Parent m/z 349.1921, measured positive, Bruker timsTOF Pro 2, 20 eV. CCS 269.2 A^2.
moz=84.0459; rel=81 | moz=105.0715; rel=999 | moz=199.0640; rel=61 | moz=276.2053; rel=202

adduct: [M+H]+
formula: C22H24N2O2
groups: amide, benzene ring, pyrrolidine
smiles: O=C(C1CCCN1C(=O)c1ccccc1)N1CC(Cc2ccccc2)C1
